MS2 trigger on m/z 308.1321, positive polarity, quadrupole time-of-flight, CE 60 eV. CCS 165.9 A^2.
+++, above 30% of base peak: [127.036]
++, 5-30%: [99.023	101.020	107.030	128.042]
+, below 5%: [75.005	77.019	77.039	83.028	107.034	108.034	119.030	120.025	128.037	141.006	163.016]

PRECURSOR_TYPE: [M+H-CH3OH]+
Annotate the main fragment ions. 127.036 C7H5F2+
Calculated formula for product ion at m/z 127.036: C7H5F2+
Which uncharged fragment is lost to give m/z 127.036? C7H11N5O
Composition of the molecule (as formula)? C15H19F2N5O2
How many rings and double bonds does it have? 8
Predicted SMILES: COC1(CO)CCN(c2nnnn2Cc2cc(F)ccc2F)CC1
